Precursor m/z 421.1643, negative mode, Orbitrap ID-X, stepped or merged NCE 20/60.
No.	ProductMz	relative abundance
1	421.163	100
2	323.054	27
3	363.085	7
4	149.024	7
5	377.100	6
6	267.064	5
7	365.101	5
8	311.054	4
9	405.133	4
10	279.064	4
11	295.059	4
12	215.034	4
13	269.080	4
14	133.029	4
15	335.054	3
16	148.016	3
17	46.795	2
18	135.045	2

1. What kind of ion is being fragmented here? [M-H]-
2. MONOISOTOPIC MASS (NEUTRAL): 422.1729
3. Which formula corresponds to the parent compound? C25H26O6
4. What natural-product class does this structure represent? Shikimates and Phenylpropanoids / Isoflavonoids / Isoflavones
5. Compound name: 6,8-Diprenylorobol
6. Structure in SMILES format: CC(C)=CCc1c(O)c(CC=C(C)C)c2occ(-c3ccc(O)c(O)c3)c(=O)c2c1O
7. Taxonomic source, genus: Millettia
